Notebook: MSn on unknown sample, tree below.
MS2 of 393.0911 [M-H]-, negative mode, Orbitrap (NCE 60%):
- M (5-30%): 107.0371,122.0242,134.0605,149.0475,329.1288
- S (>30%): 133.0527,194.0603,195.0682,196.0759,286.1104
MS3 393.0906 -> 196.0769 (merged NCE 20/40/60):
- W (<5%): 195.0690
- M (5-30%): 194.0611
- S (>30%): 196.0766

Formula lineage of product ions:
C21H17N2O4S- -(C8H7NO3S)-> C13H10NO-
Write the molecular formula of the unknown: C21H18N2O4S
Proposed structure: O=C(c1ccccc1)c1ccc(NS(=O)(=O)c2ccc(NC(C)=O)cc2)cc1
